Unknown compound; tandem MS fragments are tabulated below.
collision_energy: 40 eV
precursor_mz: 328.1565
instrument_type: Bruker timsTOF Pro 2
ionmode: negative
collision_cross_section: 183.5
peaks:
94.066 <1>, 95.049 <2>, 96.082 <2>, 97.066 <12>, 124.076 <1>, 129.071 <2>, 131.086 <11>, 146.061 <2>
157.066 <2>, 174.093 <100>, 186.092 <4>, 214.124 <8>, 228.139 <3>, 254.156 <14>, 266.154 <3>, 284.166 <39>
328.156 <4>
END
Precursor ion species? [M-H]-
Elemental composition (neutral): C19H23NO4
Proposed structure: O=C(N1CC2COCCC2(C(=O)O)C1)C1(Cc2ccccc2)CC1
